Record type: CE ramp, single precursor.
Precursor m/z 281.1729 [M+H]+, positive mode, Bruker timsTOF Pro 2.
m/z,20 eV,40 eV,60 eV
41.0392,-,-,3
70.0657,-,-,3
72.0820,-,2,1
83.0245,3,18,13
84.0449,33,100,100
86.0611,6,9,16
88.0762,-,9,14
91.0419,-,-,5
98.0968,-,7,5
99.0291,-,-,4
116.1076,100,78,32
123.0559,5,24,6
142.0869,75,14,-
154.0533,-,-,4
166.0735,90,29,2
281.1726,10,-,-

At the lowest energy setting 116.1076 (C6H14NO+) is the base peak; at the highest, 84.0449 (C4H6NO+) is.
formula: C12H20N6O2
smiles: CC1COCCCN1C(=O)NCc1nnnn1C1CC1
